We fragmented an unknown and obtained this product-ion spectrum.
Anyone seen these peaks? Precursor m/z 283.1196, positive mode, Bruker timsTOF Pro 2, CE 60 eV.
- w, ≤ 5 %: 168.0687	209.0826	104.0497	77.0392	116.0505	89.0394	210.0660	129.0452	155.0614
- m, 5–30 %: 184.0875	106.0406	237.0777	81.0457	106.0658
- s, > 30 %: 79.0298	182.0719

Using [M+H]+, the arithmetic 283.1196 - 1.0073 gives 282.1123 Da for M.
Even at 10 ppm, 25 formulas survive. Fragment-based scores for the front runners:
C15H14N4O2 +2.3 ppm, 100%
C13H19N2O3P -3.6 ppm, 94%
C10H14F4N4O +6.9 ppm, 67%
C8H11FN10O +7.8 ppm, 100%
Parsimony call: C15H14N4O2 (+2.3 ppm, RDBE 11) beats C8H11FN10O, which covers the fragments equally but needs more heteroatom kinds.
Candidate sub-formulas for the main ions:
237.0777 C13H9N4O+, loss of ethanol (C2H6O)
209.0826 C12H9N4+, loss of C3H6O2 (methyl acetate or propionic acid)
77.0392 C6H5+, loss of C9H10N4O2; phenyl
Product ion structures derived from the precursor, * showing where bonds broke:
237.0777 *C(=O)Nc1c(-c2ccccc2)nc2ncccn12
209.0826 *Nc1c(-c2ccccc2)nc2ncccn12
77.0392 *c1ccccc1
The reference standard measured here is ethyl N-{2-phenylimidazo[1,2-a]pyrimidin-3-yl}carbamate, C15H14N4O2, CCOC(=O)Nc1c(-c2ccccc2)nc2ncccn12.
